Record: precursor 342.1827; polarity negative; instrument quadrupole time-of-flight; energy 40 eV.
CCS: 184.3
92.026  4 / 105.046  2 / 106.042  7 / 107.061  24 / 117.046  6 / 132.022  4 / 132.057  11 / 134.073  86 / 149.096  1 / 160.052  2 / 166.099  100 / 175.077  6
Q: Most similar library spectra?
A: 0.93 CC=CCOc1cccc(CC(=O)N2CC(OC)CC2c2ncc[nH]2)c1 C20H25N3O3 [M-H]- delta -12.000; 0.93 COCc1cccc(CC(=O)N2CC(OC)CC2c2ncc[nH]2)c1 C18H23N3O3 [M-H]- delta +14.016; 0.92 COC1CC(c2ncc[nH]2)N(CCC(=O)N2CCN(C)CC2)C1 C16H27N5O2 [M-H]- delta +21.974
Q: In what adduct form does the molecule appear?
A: [M-H]-
Q: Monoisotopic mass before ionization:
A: 343.1896
Q: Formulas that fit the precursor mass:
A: C19H25N3O3 (+1.1 ppm), C9H26FN9O2S (-4.2 ppm), C19H28ClF2N (+6.2 ppm), C16H29N3O3S (-8.7 ppm); 38 CHNOPSFCl formulas within 10 ppm
Q: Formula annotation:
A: C19H25N3O3
Q: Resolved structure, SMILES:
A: CCCOc1cccc(CC(=O)N2CC(OC)CC2c2ncc[nH]2)c1
